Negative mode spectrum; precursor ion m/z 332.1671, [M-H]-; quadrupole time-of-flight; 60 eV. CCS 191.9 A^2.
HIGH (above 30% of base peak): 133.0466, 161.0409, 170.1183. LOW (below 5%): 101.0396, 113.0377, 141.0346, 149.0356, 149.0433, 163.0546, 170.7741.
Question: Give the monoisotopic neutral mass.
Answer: 333.1740
Question: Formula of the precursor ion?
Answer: C19H23FNO3-
Question: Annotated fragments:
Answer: 170.1183 C9H16NO2-; 161.0409 C10H6FO-; 141.0346 C10H5O-; 133.0466 C9H6F-
Question: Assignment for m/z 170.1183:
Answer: C9H16NO2-
Question: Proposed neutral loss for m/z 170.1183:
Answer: C10H7FO
Question: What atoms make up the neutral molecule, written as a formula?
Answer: C19H24FNO3
Question: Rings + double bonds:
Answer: 8
Question: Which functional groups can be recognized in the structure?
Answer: carboxylic acid; amide; benzene ring; piperidine; aryl fluoride
Question: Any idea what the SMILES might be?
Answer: CC(C)(C(=O)O)C1CCCN(C(=O)C2CCc3cc(F)ccc32)C1
Question: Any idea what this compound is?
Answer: 2-[1-(5-fluoro-2,3-dihydro-1H-indene-1-carbonyl)piperidin-3-yl]-2-methylpropanoic acid
